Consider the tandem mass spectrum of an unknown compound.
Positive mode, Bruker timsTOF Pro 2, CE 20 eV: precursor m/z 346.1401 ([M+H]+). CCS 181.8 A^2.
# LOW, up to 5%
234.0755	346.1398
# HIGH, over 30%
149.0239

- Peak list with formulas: 149.0239 C8H5O3+
- Identify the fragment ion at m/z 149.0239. C8H5O3+
- Formula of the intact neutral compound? C17H19N3O5
- Elucidated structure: CC(C)c1nnc(C2COCCN2C(=O)c2ccc3c(c2)OCO3)o1
- Compound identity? 4-(1,3-dioxaindane-5-carbonyl)-3-[5-(propan-2-yl)-1,3,4-oxadiazol-2-yl]morpholine
